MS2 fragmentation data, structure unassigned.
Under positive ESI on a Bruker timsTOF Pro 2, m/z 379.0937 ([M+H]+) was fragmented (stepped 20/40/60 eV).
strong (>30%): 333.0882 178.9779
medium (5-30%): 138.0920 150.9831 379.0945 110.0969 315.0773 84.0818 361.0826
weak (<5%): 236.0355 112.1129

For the [M+H]+ case the neutral comes to 379.0937 - 1.0073 = 378.0864 Da.
Accurate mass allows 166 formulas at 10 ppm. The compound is C15H17F3N2O4S (+0.8 ppm, 7 rings plus double bonds).
Subformula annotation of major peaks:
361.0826 C15H16F3N2O3S+, loss of water (H2O)
333.0882 C14H16F3N2O2S+, loss of formic acid (or H2O + CO) (CH2O2)
315.0773 C14H14F3N2OS+, loss of CH4O3
178.9779 C6H2F3OS+, loss of C9H16N2O3
112.1129 C7H14N+, loss of C8H4F3NO4S
110.0969 C7H12N+, loss of C8H6F3NO4S
84.0818 C5H10N+, loss of C10H8F3NO4S
Parts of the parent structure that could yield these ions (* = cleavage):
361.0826 *C(=O)C(C(C)C)N1CCC(NC(=O)c2cscc2C(F)(F)F)C1=O
333.0882 *C(C(C)C)N1CCC(NC(=O)c2cscc2C(F)(F)F)C1=O
178.9779 *C(=O)c1cscc1C(F)(F)F
Here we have 3-methyl-2-{2-oxo-3-[4-(trifluoromethyl)thiophene-3-amido]pyrrolidin-1-yl}butanoic acid, C15H17F3N2O4S, whose SMILES is CC(C)C(C(=O)O)N1CCC(NC(=O)c2cscc2C(F)(F)F)C1=O.
